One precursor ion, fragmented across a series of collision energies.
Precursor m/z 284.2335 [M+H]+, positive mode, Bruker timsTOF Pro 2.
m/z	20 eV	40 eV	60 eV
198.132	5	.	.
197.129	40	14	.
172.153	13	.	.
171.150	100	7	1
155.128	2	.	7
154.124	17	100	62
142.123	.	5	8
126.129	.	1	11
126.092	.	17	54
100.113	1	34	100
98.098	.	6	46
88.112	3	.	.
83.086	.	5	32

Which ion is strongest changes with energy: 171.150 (C9H19N2O+) at the low end, 100.113 (C6H14N+) at the high end.
1. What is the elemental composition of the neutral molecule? C15H29N3O2
2. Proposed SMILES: CC(C)C(C)NC(=O)NCCC(=O)N1CCCCCC1
